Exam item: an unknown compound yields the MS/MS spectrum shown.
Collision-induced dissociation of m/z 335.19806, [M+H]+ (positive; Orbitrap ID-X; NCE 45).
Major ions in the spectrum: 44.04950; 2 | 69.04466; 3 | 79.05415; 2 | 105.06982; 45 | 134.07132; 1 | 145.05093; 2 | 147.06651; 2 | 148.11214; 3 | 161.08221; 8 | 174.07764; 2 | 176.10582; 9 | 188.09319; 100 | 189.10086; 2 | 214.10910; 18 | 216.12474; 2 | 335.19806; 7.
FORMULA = C19H22N6
SMILES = c1(CCN2CCN(c3cc(-n4ccnc4)ncn3)CC2)ccccc1
